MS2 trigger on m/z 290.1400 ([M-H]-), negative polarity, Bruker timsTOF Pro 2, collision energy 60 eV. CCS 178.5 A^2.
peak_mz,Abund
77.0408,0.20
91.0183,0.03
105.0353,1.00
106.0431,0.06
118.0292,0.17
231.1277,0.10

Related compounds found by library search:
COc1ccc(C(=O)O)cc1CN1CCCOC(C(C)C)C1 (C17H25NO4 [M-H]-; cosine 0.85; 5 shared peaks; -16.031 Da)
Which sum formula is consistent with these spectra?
C16H21NO4
Give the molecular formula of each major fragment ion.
231.1277 C14H17NO2-; 118.0292 C7H4NO-; 106.0431 C7H6O-; 105.0353 C7H5O-; 91.0183 C6H3O-; 77.0408 C6H5-
How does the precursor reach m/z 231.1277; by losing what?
C2H3O2
Name:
rac-3-{[(4aR,7aS)-octahydrocyclopenta[b][1,4]oxazin-4-yl]methyl}-4-methoxybenzoic acid
Report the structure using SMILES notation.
COc1ccc(C(=O)O)cc1CN1CCOC2CCCC21
